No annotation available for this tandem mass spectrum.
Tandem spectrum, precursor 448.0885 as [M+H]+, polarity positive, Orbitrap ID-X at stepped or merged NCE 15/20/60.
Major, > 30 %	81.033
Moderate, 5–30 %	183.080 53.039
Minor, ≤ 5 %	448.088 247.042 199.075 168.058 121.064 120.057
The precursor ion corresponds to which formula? C21H22NO6S2+. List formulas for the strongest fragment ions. 247.042 C13H11O3S+, 183.080 C13H11O+, 81.033 C5H5O+, 53.039 C4H5+. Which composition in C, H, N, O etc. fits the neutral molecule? C21H21NO6S2. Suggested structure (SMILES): COc1ccc(-c2ccc(S(=O)(=O)N3CC(S(=O)(=O)Cc4ccco4)C3)cc2)cc1.
